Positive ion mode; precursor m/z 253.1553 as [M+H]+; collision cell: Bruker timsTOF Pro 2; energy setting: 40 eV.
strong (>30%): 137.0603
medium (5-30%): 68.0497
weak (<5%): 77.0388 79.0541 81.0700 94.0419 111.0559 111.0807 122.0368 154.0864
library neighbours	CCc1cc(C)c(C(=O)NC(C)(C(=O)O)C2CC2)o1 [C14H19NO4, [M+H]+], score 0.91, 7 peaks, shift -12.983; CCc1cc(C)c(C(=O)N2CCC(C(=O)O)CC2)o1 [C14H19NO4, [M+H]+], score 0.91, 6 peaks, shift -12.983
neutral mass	252.1474
formula	C13H20N2O3
precursor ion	C13H21N2O3+
groups	amide, methoxy, secondary amine, pyrrolidine, furan
smiles	C1(NC(=O)c2oc(CC)cc2C)CNCC1OC
